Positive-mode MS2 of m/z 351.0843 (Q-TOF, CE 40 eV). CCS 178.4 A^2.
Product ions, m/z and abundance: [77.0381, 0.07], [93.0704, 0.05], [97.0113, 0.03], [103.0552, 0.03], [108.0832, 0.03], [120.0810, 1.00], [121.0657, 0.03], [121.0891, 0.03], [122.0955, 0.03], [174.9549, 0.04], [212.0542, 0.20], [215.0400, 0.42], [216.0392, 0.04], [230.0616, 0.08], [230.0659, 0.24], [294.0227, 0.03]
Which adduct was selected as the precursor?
[M+H]+
What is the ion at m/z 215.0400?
C12H9NOS+
Which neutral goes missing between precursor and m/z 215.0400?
C4H10NO2S
Molecular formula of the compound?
C16H18N2O3S2
Which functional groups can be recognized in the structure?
amide; sulfonamide; benzene ring; thiophene
Molecular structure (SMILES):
c1(C)cccc(NC(=O)c2sccc2S(=O)(=O)NC2CC2)c1C
